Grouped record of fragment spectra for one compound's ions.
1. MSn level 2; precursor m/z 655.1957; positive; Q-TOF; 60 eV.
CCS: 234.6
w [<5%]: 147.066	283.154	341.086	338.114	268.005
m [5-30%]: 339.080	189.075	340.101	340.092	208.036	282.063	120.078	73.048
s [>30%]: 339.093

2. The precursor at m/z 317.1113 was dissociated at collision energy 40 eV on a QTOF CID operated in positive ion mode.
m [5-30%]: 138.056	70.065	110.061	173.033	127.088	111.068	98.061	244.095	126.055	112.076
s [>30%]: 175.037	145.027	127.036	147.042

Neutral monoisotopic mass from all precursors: 316.1032 from 655.1957 as [2M+Na]+, 316.1040 from 317.1113 as [M+H]+.
Formula: C14H15F3N2O3
Fragments: from the [2M+Na]+ precursor, 339.093 C14H15F3N2NaO3+; 120.078 C6H11NNa+
Smiles: NC(=O)C1CCN(C(=O)COc2ccc(C(F)(F)F)cc2)C1
Name: 1-{2-[4-(trifluoromethyl)phenoxy]acetyl}pyrrolidine-3-carboxamide
